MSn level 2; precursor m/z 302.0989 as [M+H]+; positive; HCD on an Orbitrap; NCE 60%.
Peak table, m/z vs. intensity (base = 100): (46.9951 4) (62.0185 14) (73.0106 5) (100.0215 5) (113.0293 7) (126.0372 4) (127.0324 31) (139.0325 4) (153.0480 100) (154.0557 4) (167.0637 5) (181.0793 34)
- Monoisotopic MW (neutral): 301.0919
- State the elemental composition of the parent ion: C12H20N3O2S2+
- Top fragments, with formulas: 181.0793 C9H13N2S+; 153.0480 C7H9N2S+; 127.0324 C5H7N2S+; 113.0293 C5H7NS+; 62.0185 C2H6S+
- What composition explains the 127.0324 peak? C5H7N2S+
- How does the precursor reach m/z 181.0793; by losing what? C3H7NO2S
- Which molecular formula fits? C12H19N3O2S2
- Rings/DBs: 5
- Substructure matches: aniline nitrogen; sulfonamide; piperidine; thiazole
- Canonical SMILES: Cc1cnc(N2CCCC(NS(=O)(=O)C3CC3)C2)s1
